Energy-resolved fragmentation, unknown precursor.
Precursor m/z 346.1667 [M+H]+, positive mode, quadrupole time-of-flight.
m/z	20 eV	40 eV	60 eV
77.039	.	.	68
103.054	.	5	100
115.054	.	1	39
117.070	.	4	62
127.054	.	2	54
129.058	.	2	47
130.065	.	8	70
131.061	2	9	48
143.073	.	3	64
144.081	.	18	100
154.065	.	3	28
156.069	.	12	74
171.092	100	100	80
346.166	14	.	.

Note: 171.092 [C11H11N2+] is the top peak at low CE, replaced by 103.054 [C8H7+] once the energy is high.
{"fragments": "171.092 C11H11N2+; 156.069 C10H8N2+; 154.065 C11H8N+; 144.081 C10H10N+; 143.073 C10H9N+; 131.061 C8H7N2+; 130.065 C9H8N+; 129.058 C9H7N+", "formula": "C20H19N5O", "smiles": "CC(NC(=O)CNc1ccc(C#N)cc1)c1cccc(-n2cccn2)c1"}
